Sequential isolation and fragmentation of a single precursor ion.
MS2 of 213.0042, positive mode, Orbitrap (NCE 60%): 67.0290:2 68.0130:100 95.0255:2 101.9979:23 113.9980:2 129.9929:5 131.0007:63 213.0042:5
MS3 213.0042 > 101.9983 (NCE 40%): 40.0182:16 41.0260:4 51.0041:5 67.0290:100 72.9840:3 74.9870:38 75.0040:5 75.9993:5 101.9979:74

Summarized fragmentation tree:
C6H5ClF3N2O+ -(C3H2F3O)-> C3H3ClN2+
1. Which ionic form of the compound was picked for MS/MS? [M+H]+
2. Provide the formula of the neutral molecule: C6H4ClF3N2O
3. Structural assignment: FC(F)(F)COc1cnnc(Cl)c1
